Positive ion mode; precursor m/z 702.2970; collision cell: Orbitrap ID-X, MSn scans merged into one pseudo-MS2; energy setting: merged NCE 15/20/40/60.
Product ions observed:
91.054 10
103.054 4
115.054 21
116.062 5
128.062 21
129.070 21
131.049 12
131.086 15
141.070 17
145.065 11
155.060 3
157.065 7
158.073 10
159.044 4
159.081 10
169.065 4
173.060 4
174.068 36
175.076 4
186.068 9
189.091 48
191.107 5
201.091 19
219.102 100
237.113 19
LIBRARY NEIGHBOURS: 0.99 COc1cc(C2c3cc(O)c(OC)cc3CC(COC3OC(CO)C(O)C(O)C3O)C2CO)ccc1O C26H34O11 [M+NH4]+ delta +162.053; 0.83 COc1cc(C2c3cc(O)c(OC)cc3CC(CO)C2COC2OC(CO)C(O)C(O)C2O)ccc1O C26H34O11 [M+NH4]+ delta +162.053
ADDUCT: [M+NH4]+
FORMULA: C32H44O16
FRAGMENTS: 237.113 C13H17O4+; 219.102 C13H15O3+; 201.091 C13H13O2+; 189.091 C12H13O2+; 174.068 C11H10O2+; 129.070 C10H9+; 128.062 C10H8+; 115.054 C9H7+
CLASS: Lignans, neolignans and related compounds > Lignan glycosides
NP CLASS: Shikimates and Phenylpropanoids; Lignans
SMILES: COc1cc(CC2COC(c3ccc(OC4OC(CO)C(O)C(O)C4O)c(OC)c3)C2CO)ccc1OC1OC(CO)C(O)C(O)C1O
NAME: Clemastanin B
REPORTED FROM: Sedum sarmentosum
